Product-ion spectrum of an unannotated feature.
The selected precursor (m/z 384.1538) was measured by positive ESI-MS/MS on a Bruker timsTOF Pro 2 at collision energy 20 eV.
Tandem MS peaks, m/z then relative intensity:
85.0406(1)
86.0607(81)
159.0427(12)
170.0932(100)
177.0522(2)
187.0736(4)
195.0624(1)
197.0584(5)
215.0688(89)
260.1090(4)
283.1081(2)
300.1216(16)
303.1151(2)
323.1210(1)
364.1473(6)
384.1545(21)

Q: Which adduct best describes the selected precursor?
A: [M+H]+
Q: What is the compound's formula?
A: C18H20F3N3O3
Q: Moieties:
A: amide; benzene ring; morpholine; trifluoromethyl
Q: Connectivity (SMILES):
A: Cc1noc(C2COCCN2C(=O)CCCc2cccc(C(F)(F)F)c2)n1
